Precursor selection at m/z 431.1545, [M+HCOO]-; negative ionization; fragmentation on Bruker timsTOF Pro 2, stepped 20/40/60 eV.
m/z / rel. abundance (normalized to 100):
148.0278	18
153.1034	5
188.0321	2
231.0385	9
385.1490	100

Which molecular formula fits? C17H21F3N4O3
Molecular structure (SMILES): O=C1CC2(CCN(C(=O)NCc3cccc(OCC(F)(F)F)n3)CC2)CN1
